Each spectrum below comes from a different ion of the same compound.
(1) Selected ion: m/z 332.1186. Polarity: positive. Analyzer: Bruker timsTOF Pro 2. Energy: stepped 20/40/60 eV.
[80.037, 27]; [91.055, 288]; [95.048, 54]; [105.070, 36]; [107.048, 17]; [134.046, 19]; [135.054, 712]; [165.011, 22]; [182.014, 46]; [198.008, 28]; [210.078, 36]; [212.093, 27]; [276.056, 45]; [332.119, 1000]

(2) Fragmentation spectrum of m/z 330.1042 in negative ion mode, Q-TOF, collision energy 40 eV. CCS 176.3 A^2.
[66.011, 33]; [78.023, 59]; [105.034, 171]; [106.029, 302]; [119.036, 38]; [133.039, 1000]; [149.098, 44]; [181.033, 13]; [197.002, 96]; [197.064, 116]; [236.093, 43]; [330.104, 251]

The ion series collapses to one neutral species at 331.1113 from 332.1186 as [M+H]+, 331.1115 from 330.1042 as [M-H]-.
Neutral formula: C15H17N5O2S
Key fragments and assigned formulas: from the [M+H]+ precursor, 276.056 C11H10N5O2S+; 182.014 C5H4N5OS+
Any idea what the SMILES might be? CC(C)(C)c1ccccc1S(=O)(=O)Nc1nc2ncccn2n1
Name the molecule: 2-tert-butyl-N-{[1,2,4]triazolo[1,5-a]pyrimidin-2-yl}benzene-1-sulfonamide
